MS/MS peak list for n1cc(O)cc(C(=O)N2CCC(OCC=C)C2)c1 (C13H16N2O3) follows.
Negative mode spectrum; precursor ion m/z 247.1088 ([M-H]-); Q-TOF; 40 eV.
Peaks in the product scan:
93.022 (I=36)(C5H3NO-) 94.030 (I=26)(C5H4NO-) 119.026 (I=3)(C6H3N2O-) 120.046 (I=2)(C7H6NO-) 133.041 (I=6)(C7H5N2O-) 147.020 (I=19)(C7H3N2O2-) 149.036 (I=100)(C7H5N2O2-) 161.035 (I=3)(C8H5N2O2-) 187.048 (I=4) 189.067 (I=17)(C10H9N2O2-) 205.061 (I=11)(C10H9N2O3-)
